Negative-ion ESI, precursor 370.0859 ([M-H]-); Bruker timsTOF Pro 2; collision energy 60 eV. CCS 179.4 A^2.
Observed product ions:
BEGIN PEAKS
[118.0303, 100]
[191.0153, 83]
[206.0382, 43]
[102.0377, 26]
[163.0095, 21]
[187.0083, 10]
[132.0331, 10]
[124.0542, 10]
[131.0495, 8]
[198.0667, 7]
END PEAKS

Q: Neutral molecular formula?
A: C18H17N3O4S
Q: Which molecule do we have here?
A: 3-({4-[(furan-2-yl)methyl]-5-(3-methoxyphenyl)-4H-1,2,4-triazol-3-yl}sulfanyl)oxolan-2-one
Q: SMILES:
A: COc1cccc(-c2nnc(SC3CCOC3=O)n2Cc2ccco2)c1
